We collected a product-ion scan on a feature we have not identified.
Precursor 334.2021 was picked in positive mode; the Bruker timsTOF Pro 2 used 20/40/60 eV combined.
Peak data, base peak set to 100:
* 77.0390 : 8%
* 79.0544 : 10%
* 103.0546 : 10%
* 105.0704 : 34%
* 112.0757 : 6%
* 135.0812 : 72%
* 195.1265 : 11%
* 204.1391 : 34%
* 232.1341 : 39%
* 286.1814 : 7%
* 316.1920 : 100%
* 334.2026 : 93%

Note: [M+H]+ assumed; M = 334.2021 - 1.0073 = 333.1948 Da.
Searched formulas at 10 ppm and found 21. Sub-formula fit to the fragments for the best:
C12H27N7O2S +0.4 ppm, 87%
C19H27NO4 +2.4 ppm, 100%
C17H29F2NOS +3.1 ppm, 70%
C13H28N5O3P +5.5 ppm, 87%
C19H27NO4 accounts for the largest share of fragment intensity and is selected (+2.4 ppm, RDBE 7).
Main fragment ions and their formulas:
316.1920 C19H26NO3+, loss of water (H2O)
232.1341 C14H18NO2+, loss of C5H10O2
204.1391 C13H18NO+, loss of C6H10O3
195.1265 C11H17NO2+, loss of C8H11O2
135.0812 C9H11O+, loss of C10H17NO3
105.0704 C8H9+, loss of C11H19NO4
103.0546 C8H7+, loss of C11H21NO4
79.0544 C6H7+, loss of C13H21NO4
77.0390 C6H5+, loss of C13H23NO4; phenyl
Spectrum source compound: CCc1ccccc1OCC(=O)N1CCCC1C1COCCC1O, C19H27NO4.
